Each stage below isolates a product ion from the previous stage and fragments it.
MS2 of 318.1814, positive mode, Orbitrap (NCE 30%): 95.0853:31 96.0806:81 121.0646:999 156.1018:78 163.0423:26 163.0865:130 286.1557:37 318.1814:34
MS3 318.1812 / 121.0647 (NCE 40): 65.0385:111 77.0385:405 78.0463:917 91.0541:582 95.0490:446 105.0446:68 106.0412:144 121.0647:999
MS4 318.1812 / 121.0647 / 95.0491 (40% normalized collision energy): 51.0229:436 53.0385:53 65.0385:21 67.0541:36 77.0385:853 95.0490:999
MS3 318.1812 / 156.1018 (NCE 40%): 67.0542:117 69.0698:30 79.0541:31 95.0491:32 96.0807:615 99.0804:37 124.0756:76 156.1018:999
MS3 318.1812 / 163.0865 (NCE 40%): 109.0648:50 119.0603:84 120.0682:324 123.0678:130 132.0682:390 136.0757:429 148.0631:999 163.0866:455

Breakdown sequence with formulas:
C17H24N3O3+, minus C9H15N3O2 gives C8H9O+, minus C2H2 gives C6H7O+
C17H24N3O3+, minus C8H13NO2 gives C9H11N2O+
ADDUCT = [M+H]+
FORMULA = C17H23N3O3
SMILES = C(OC)C1(c2nc(Cc3ccc(OC)cc3)no2)CCNCC1
